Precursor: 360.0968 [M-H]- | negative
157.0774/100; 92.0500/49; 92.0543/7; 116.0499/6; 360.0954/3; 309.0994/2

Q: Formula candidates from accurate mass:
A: C18H14F3N3O2 (+0.7 ppm), C12H17ClFN7O3 (-6.8 ppm), C16H22ClFNO3P (+8.6 ppm); 100 CHNOPSFCl formulas within 10 ppm
Q: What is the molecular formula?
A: C18H14F3N3O2
Q: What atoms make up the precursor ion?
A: C18H13F3N3O2-
Q: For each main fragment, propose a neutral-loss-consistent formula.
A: 157.0774 C10H9N2-, 92.0500 C6H6N-
Q: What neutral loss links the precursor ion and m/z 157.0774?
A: C8H4F3NO2
Q: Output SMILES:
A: Cc1cc(C(=O)Nc2ccc(OC(F)F)c(F)c2)nn1-c1ccccc1
Q: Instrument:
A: Bruker timsTOF Pro 2
Q: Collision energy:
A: 40 eV
Q: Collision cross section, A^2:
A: 190.1
